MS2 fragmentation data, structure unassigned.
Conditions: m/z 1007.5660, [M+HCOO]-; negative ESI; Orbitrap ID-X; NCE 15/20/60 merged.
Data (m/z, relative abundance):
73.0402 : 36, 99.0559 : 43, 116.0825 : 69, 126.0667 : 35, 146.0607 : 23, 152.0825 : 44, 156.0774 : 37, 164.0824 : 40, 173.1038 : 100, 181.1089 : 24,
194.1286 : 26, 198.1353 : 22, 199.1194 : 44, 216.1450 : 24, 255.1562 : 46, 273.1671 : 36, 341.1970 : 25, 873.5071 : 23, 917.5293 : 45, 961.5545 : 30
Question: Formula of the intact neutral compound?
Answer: C43H74N14O11
Question: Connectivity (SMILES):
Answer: CC(C)CC1NC(=O)C(Cc2ccccc2)NC(=O)C(CCN)NC(=O)C(NC(=O)C(CCN)NC(=O)C(N)C(C)O)CCNC(=O)C(C(C)O)NC(=O)C(CCN)NC(=O)C(CCN)NC1=O
Question: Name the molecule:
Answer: PMBN
